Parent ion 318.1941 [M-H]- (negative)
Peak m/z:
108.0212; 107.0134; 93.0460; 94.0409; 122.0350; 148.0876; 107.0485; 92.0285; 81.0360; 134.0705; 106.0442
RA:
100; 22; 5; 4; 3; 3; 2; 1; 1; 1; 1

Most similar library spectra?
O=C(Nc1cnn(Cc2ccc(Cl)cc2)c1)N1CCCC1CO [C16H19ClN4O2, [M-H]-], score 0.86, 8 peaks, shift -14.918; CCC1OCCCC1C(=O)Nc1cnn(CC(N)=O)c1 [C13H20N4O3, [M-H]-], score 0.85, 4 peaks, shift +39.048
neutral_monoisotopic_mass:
319.2008
Candidate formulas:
C16H25N5O2 (+1.7 ppm), C13H26FN5O3 (-1.9 ppm), C16H33NOS2 (+3.2 ppm), C11H23F2N9 (-9.6 ppm); 11 CHNOPSFCl formulas within 10 ppm
Chemical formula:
C16H25N5O2
Q: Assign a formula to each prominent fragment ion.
108.0212 C4H2N3O-, 94.0409 C4H4N3-, 93.0460 C5H5N2-
Best-matching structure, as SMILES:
CN(C(=O)Nc1cnn(CC(=O)NC2CCCC2)c1)C1CCC1
MS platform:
Bruker timsTOF Pro 2
Collision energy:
60 eV
CCS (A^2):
182.2
